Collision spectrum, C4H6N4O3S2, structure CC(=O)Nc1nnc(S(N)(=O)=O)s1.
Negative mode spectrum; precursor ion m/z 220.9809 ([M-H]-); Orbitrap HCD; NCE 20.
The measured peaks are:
-----
- 57.975 | 59
- 72.986 | 2
- 79.981 | 13 (H2NO2S-)
- 83.025 | 100
- 142.008 | 3 (C4H4N3OS-)
- 220.980 | 96 (C4H5N4O3S2-)
-----
